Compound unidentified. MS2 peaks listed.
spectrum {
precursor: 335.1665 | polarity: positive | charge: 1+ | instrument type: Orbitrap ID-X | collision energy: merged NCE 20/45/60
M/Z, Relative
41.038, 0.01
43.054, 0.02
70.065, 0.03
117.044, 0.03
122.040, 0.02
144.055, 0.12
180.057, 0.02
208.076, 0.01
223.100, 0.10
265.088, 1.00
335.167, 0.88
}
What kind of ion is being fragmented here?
[M+H]+
What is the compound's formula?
C20H19FN4
What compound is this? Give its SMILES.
CCCCCn1c(-c2ccc(F)cc2)nc2nc3ccccc3nc21
